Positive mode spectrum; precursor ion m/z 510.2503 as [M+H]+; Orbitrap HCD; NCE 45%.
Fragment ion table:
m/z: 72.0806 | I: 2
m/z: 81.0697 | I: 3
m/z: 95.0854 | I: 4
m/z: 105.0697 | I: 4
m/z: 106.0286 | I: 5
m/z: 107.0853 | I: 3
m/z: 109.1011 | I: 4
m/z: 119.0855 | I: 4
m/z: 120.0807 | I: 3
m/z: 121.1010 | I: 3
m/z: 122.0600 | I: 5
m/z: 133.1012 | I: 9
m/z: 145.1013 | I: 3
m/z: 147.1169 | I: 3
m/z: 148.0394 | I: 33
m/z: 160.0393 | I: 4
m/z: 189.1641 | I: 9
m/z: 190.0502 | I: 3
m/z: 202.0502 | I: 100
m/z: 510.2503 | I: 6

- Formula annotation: C29H35NO7
- Record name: Pyripyropene O
- Inferred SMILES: c12cc(-c3cccnc3)oc(=O)c1CC1C(C)(CCC3C(C)(COC(C)=O)C(OC(C)=O)CCC13C)O2
- Organisms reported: Aspergillus fumigatus
